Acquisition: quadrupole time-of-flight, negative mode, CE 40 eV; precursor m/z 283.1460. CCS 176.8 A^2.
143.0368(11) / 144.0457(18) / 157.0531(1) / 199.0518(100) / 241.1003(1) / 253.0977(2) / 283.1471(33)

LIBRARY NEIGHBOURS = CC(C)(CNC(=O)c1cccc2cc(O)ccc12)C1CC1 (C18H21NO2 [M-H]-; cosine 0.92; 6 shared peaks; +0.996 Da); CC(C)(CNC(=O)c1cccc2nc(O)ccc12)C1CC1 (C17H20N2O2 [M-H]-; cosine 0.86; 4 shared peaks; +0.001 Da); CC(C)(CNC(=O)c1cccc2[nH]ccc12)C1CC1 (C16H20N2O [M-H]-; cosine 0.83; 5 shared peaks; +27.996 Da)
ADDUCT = [M-H]-
FORMULA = C17H20N2O2
FRAGMENTS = 199.0518 C11H7N2O2-; 144.0457 C9H6NO-; 143.0368 C9H5NO-
SMILES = C1(C(C)(C)CNC(=O)c2cccc3cc(O)ncc23)CC1
